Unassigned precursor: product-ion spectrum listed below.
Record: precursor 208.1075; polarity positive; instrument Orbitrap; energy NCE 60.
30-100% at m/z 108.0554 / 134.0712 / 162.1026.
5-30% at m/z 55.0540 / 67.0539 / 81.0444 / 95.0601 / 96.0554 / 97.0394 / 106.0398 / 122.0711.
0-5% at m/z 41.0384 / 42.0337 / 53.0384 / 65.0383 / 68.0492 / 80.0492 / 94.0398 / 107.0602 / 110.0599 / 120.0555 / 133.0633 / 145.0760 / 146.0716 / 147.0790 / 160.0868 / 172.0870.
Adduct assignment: [M+H]+. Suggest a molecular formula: C10H13N3O2. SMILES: n1cccnc1N1CCCC(C(=O)O)C1.
